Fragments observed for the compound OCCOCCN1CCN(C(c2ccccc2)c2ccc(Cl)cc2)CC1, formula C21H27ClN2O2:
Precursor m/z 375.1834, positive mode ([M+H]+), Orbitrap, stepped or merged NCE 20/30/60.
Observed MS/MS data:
dominant (30-100%): 201.0464 166.0777 | intermediate (5-30%): 165.0699 | minor (0-5%): 183.0806 173.1284
